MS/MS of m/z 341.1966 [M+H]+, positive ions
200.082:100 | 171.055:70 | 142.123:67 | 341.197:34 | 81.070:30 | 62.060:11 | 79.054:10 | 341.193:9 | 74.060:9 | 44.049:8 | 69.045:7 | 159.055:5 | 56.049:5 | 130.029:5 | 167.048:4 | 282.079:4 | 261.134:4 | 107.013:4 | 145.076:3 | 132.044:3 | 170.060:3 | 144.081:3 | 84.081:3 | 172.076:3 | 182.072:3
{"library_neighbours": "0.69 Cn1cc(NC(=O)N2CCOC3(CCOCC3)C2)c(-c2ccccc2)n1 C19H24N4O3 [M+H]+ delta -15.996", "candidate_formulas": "C11H28N6O4S (+0.1 ppm), C15H29FO7 (-1.2 ppm), C19H24N4O2 (-1.8 ppm), C10H26FN8O2P (-2.1 ppm), C14H27F3N4S (-4.5 ppm); 19 CHNOPSFCl formulas within 5 ppm", "formula": "C19H24N4O2", "fragments": "200.082 C11H10N3O+, 171.055 C10H7N2O+, 142.123 C8H16NO+, 81.070 C6H9+, 79.054 C6H7+, 74.060 C3H8NO+, 69.045 C3H5N2+, 44.049 C2H6N+", "smiles": "Cn1cc(NC(=O)N2CCOC3(CCCC3)C2)c(-c2ccccc2)n1", "instrument": "Orbitrap ID-X", "collision_energy": "merged NCE 20/30/60"}
